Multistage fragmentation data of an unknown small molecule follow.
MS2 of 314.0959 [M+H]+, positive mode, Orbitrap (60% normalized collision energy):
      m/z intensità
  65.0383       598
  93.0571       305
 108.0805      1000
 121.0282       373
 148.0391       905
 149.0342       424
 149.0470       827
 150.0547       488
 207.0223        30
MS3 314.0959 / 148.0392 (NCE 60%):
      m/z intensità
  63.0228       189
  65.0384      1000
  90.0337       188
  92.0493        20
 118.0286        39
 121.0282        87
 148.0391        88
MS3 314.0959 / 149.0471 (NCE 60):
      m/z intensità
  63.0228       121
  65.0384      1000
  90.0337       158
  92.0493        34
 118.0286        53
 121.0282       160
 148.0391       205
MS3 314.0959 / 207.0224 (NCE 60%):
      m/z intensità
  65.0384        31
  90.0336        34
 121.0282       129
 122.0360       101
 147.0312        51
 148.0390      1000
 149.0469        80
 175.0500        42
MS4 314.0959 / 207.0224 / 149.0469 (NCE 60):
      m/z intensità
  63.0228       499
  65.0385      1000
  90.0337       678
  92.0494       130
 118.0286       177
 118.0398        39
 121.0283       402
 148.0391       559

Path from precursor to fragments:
C16H16N3O2S+, minus C8H10N2S gives C8H6NO2+
C16H16N3O2S+, minus C8H9N2S gives C8H7NO2+
C16H16N3O2S+, minus C7H9N gives C9H7N2O2S+, minus CNS gives C8H7NO2+
Formula: C16H15N3O2S
Name: 1,3-benzodioxole-5-carbaldehyde N-(3-methylphenyl)thiosemicarbazone
Smiles: Cc1cccc(NC(=S)NN=Cc2ccc3c(c2)OCO3)c1
